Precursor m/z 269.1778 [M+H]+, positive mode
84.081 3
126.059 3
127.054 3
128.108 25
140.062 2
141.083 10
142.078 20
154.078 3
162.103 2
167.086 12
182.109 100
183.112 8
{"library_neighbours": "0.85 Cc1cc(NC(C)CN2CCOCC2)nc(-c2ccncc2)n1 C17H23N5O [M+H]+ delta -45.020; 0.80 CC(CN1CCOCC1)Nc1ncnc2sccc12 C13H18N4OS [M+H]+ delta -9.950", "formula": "C13H21FN4O", "fragments": "182.109 C9H13FN3+, 154.078 C7H9FN3+, 142.078 C6H9FN3+, 128.108 C7H14NO+, 126.059 C6H7FN2+", "neutral_losses": "C4H9NO (morpholine) to 182.109", "name": "6-ethyl-5-fluoro-N-[1-(morpholin-4-yl)propan-2-yl]pyrimidin-4-amine", "smiles": "CCc1ncnc(NC(C)CN2CCOCC2)c1F", "instrument": "Bruker timsTOF Pro 2", "collision_energy": "40 eV", "ccs": "160.8"}
